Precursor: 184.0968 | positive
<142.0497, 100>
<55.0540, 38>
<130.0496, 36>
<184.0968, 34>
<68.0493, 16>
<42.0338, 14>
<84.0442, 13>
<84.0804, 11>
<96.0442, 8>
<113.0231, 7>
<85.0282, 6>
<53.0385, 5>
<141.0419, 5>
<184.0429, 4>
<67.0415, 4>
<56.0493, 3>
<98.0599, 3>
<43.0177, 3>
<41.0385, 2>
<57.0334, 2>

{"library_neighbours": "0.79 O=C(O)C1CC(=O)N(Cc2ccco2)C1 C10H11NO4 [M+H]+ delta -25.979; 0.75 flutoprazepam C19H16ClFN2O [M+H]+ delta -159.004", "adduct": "[M+H]+", "formula": "C9H13NO3", "fragments": "142.0497 C6H8NO3+; 130.0496 C5H8NO3+; 96.0442 C5H6NO+; 84.0804 C5H10N+; 84.0442 C4H6NO+; 68.0493 C4H6N+; 55.0540 C4H7+; 42.0338 C2H4N+", "groups": "carboxylic acid, lactam", "name": "1-(cyclopropylmethyl)-5-oxopyrrolidine-3-carboxylic acid", "smiles": "O=C(O)C1CC(=O)N(CC2CC2)C1", "instrument": "Orbitrap ID-X, MSn scans merged into one pseudo-MS2", "collision_energy": "stepped or merged NCE 20/30/40/45/60"}
